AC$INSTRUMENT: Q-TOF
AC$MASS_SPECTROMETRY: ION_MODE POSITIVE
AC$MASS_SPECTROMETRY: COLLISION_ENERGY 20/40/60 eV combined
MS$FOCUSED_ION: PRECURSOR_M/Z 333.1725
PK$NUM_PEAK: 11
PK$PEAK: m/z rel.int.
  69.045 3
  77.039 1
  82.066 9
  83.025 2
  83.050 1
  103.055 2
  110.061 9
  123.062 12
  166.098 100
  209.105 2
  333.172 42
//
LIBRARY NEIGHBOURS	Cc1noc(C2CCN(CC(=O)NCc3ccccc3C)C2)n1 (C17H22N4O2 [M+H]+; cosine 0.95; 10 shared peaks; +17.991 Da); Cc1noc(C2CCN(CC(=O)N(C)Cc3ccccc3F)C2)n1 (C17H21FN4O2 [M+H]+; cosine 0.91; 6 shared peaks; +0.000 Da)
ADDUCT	[M+H]+
FORMULA	C17H21FN4O2
RDBE	9
SMILES	Cc1noc(C2CCN(CC(=O)NCc3ccc(C)c(F)c3)C2)n1
